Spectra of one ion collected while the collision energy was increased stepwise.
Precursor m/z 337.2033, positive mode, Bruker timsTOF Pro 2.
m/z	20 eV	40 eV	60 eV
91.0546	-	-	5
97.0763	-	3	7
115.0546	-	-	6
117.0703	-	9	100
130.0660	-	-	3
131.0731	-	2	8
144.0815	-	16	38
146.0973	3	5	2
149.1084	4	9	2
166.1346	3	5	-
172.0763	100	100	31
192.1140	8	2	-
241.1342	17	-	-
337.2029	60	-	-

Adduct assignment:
[M+H]+
Main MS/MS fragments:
241.1342 C15H17N2O+; 172.0763 C11H10NO+; 144.0815 C10H10N+
Formula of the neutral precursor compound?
C20H24N4O
Annotation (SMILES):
Cc1cc(C)c2cc(C(=O)N3CCCC3c3cn(C)nc3C)[nH]c2c1
